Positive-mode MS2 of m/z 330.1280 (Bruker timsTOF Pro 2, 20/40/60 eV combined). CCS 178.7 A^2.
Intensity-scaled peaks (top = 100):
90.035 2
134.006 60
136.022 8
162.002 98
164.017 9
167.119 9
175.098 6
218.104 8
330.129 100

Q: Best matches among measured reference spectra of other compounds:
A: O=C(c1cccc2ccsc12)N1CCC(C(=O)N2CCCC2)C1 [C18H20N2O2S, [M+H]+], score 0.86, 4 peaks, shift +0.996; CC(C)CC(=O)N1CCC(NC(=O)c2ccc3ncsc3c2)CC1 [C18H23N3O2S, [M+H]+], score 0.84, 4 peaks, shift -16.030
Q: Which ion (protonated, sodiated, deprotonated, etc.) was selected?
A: [M+H]+
Q: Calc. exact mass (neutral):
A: 329.1198
Q: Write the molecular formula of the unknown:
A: C17H19N3O2S
Q: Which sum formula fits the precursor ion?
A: C17H20N3O2S+
Q: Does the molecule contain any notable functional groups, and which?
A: amide; lactam; pyridine; piperidine; thiophene
Q: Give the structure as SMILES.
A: CN1CCC2(CCN(C(=O)c3cnc4ccsc4c3)CC2)C1=O
